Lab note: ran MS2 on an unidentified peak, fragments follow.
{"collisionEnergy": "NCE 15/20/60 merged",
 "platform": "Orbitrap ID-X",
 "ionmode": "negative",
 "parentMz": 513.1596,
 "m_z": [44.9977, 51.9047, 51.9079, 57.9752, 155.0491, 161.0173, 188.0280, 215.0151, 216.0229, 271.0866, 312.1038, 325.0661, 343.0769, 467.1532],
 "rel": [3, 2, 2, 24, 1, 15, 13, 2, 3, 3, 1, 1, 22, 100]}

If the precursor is [M+HCOO]-, then M = 513.1596 - 44.9982 = 468.1614 Da.
Mass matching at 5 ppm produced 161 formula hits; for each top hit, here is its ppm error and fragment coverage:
C22H25ClN8S +0.5 ppm, 98%
C18H30ClFN4O5S +1.0 ppm, 97%
C27H24N4O2S -1.3 ppm, 97%
Candidates C27H24N4O2S and C22H25ClN8S share identical fragment coverage; final call C27H24N4O2S (-1.3 ppm, RDBE 18).
Product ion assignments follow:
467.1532 C27H23N4O2S-, loss of formic acid from the adduct (CH2O2)
188.0280 C9H6N3S-, loss of C19H19NO4
161.0173 C8H5N2S-, loss of C20H20N2O4
The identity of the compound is O=C(Nc1ccccc1-c1cn2c(CN3CCC(O)C3)csc2n1)c1ccc2ccccc2c1, formula C27H24N4O2S.
